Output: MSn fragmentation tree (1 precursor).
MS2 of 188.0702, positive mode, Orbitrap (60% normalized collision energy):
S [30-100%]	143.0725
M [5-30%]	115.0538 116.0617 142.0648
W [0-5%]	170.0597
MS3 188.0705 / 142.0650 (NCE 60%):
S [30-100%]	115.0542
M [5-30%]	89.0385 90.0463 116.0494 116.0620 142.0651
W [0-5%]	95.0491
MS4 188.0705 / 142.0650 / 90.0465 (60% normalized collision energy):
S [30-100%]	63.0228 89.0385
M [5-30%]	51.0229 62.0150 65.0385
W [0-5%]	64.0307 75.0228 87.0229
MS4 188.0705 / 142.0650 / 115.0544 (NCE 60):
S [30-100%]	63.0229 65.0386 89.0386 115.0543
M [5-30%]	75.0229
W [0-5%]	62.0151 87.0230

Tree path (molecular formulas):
C11H10NO2+, minus CH2O2 gives C10H8N+, minus CHN gives C9H7+
In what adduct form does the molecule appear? [M+H]+. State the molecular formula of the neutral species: C11H9NO2. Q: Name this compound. 2-(isoquinolin-4-yl)acetic acid. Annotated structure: c1ncc(CC(=O)O)c2ccccc12.
